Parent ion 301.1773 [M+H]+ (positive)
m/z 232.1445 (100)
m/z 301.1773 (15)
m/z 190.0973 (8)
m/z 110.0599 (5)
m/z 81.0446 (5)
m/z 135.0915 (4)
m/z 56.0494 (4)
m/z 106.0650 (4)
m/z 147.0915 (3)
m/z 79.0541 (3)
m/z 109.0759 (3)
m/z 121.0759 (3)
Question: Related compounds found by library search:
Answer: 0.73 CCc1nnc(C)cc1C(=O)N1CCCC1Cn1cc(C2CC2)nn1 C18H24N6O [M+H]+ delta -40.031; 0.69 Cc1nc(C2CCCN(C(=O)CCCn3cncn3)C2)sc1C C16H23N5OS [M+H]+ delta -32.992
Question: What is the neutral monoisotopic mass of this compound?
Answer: 300.1699
Question: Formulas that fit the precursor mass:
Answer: C7H22ClFN10 (-0.4 ppm), C15H20N6O (+0.5 ppm), C20H22F2 (+3.6 ppm); 10 CHNOPSFCl formulas within 5 ppm
Question: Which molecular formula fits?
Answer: C15H20N6O
Question: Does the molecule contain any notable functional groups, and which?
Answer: amide, pyrazole
Question: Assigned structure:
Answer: O=C(CCCn1cncn1)N1CCn2nc(C3CC3)cc2C1
Question: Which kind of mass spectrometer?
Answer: Orbitrap ID-X
Question: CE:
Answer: NCE 15/20/30/60 merged
